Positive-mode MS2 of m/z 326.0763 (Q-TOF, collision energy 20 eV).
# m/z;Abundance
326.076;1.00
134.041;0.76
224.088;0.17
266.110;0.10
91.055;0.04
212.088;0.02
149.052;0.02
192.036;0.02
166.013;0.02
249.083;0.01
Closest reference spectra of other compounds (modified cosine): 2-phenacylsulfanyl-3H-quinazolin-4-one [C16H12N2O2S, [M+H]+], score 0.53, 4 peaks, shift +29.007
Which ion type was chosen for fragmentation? [M+H]+
Formula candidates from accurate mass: C17H12FN3OS (+1.6 ppm), C7H16ClF3N5O2P (+2.5 ppm), C15H17FNO2PS (-3.5 ppm), C13H18ClF2NO2S (-7.6 ppm); 74 CHNOPSFCl formulas within 10 ppm
From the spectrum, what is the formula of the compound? C17H12FN3OS
Moieties: nitrile, thioether, benzene ring, aryl fluoride
Resolved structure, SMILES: N#Cc1ccc(F)c(CSc2nnc(Cc3ccccc3)o2)c1
